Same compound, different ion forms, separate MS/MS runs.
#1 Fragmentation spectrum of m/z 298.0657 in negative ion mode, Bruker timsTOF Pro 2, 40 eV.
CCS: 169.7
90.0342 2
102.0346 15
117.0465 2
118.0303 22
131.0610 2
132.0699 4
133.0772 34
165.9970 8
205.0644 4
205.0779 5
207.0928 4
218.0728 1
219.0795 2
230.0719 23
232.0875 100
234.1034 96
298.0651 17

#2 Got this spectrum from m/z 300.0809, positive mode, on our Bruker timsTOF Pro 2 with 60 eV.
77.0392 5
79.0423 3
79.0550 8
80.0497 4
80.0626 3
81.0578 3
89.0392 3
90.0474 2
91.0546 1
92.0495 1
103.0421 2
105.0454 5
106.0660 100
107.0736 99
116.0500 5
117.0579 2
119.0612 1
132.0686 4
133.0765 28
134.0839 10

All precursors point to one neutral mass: 299.0730 from 298.0657 as [M-H]-; 299.0736 from 300.0809 as [M+H]+.
What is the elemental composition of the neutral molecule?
C15H13N3O2S
Product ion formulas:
from the [M-H]- precursor, 165.9970 C7H4NO2S-; 133.0772 C8H9N2-; 132.0699 C8H8N2-; 102.0346 C7H4N-
Annotated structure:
N#Cc1cccc(S(=O)(=O)Nc2ccc3c(c2)CCN3)c1
